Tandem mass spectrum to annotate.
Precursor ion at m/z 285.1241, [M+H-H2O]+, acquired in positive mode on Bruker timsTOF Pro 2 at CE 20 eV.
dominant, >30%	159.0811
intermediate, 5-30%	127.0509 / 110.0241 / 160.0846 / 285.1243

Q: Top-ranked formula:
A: C16H18N2O4
Q: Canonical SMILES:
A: Cc1cccc(CC(CNC(=O)c2ncoc2C)C(=O)O)c1
